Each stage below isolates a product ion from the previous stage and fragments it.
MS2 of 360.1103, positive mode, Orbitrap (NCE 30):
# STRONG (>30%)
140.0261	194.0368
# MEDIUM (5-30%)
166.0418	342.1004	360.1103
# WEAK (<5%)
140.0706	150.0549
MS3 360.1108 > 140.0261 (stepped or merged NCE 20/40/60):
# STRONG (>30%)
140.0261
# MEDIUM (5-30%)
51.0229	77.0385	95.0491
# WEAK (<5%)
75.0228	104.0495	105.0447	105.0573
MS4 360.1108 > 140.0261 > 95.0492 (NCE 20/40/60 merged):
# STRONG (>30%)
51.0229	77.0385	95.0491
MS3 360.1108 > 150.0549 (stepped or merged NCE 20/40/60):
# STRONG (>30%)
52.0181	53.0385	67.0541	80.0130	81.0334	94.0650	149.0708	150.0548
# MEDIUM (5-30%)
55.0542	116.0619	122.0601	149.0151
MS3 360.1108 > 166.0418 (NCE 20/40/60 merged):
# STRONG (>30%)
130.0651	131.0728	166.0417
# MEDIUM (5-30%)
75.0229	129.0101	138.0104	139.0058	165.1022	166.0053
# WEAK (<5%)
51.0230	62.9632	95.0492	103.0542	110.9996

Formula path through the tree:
C18H19ClN3O3+ -(C11H12N2O3)-> C7H7ClN+
C18H19ClN3O3+ -(C10H11ClN2O)-> C8H8NO2+
C18H19ClN3O3+ -(C9H10N2O3)-> C9H9ClN+
1. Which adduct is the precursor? [M+H]+
2. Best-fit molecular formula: C18H18ClN3O3
3. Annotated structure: O=C(NC1CCN(c2ccccc2Cl)C1=O)c1onc2c1CCCC2
